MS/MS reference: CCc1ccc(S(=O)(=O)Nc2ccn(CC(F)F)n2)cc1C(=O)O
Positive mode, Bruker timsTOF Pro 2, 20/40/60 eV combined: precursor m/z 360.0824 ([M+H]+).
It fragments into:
96.0558	60 <C4H6N3+>
146.0527	48 <C5H6F2N3+>
147.0599	28
248.1009	8
250.1149	10
276.0946	16
342.0721	100 <C14H14F2N3O3S+>
360.0823	95 <C14H16F2N3O4S+>
CCS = 178.5
